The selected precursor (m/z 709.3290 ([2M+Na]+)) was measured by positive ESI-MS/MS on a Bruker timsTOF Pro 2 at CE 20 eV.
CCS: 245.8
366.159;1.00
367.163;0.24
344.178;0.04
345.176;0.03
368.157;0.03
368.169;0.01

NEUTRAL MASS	343.1696
FORMULA	C19H22FN3O2
